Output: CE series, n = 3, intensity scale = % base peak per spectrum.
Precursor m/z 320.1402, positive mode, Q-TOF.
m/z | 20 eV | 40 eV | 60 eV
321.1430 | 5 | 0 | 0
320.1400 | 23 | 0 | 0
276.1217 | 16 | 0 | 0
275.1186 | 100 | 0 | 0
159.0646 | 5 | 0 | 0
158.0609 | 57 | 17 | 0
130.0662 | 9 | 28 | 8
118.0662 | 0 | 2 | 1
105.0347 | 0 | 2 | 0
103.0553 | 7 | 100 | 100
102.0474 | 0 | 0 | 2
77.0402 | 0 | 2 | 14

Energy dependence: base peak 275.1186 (C18H15N2O+) at low CE -> 103.0553 (C8H7+) at high CE.
1. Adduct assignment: [M+H]+
2. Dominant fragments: 275.1186 C18H15N2O+, 158.0609 C10H8NO+, 130.0662 C9H8N+, 103.0553 C8H7+, 77.0402 C6H5+
3. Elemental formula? C19H17N3O2
4. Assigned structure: N1(Cc2coc(-c3ccccc3)n2)c2ccccc2CC1C(N)=O
